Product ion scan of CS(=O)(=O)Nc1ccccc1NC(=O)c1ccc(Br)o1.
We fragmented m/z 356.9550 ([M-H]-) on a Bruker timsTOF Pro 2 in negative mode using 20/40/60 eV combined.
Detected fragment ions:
strong (>30%): 78.920 [Br-] 133.041 [C7H5N2O-] 278.979 [C11H8BrN2O2-] 356.956 [C12H10BrN2O4S-]
medium (5-30%): 63.964 [O2S-] 78.986 [CH3O2S-] 211.018 [C8H7N2O3S-]
weak (<5%): 198.044 [C11H6N2O2-]
Ion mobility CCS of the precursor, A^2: 171.5
